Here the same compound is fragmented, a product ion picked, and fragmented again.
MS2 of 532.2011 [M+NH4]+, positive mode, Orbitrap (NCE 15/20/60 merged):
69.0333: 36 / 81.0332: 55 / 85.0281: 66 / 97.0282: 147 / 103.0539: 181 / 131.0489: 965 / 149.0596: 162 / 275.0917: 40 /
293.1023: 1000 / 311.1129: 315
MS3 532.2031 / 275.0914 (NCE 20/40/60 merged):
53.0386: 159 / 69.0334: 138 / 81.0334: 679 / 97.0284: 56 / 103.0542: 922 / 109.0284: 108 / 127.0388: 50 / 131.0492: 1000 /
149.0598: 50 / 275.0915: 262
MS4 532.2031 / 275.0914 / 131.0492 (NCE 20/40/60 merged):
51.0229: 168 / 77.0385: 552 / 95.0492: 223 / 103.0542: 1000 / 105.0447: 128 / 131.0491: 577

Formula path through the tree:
C23H34NO13+, minus C8H19NO8 gives C15H15O5+, minus C6H8O4 gives C9H7O+
Question: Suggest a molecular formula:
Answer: C23H30O13
Question: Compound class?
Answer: Phenylpropanoids and polyketides > Cinnamic acids and derivatives > Cinnamic acid esters
Question: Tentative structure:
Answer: CC(=O)OC1C(CO)OC(CO)(OC2OC(COC(=O)C=Cc3ccccc3)C(O)C(O)C2O)C1O
